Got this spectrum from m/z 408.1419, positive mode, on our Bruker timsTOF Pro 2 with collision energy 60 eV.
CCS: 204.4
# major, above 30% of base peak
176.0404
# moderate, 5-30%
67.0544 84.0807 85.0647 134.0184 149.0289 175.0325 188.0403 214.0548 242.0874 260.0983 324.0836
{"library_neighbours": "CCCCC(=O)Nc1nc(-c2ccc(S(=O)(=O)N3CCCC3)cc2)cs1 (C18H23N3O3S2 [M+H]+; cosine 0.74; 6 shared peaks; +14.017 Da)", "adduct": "[M+H]+", "candidate_formulas": "C19H25N3O3S2 (+2.2 ppm), C18H27ClFNO4S (+3.2 ppm), C13H21F4N3O7 (+7.5 ppm), C11H24F2N5O7P (-8.6 ppm); 150 CHNOPSFCl formulas within 10 ppm", "formula": "C19H25N3O3S2", "precursor_ion": "C19H26N3O3S2+", "fragments": "324.0836 C14H18N3O2S2+; 260.0983 C14H16N2OS+; 176.0404 C9H8N2S+; 175.0325 C9H7N2S+; 85.0647 C5H9O+; 84.0807 C5H10N+; 67.0544 C5H7+", "rdbe": "9", "smiles": "O=S(=O)(c1ccc(-c2csc(NCC3CCCO3)n2)cc1)N1CCCCC1"}
